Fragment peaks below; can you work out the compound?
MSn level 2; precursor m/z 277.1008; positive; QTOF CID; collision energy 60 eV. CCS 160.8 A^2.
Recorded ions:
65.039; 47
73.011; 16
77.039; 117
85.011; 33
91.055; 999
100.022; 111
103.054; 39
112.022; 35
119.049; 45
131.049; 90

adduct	[M+H]+
formula	C14H16N2O2S
groups	secondary amine, benzene ring, thiazole
smiles	Cc1ncsc1CNC(C)c1cccc2c1OCO2
